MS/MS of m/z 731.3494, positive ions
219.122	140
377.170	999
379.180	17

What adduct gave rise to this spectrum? [2M+Na]+
neutral_monoisotopic_mass: 354.1804
Provide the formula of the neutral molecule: C18H22N6O2
Interpreted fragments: 377.170 C18H22N6NaO2+; 219.122 C9H16N4NaO+
Canonical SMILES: COC1CC(Cn2ccc(N)n2)N(C(=O)Cn2ncc3ccccc32)C1
Which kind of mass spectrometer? Bruker timsTOF Pro 2
Energy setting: 60 eV
Collision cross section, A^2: 256.3
